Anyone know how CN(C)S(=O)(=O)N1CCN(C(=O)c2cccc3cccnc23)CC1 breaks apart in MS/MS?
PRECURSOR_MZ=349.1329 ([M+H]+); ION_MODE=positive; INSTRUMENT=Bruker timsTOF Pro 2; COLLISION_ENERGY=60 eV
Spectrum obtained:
mz <- c(77.0388, 101.0394, 128.0504, 156.0453)
intensity <- c(34, 101, 999, 410)
label <- c("C6H5+", NA, "C9H6N+", "C10H6NO+")
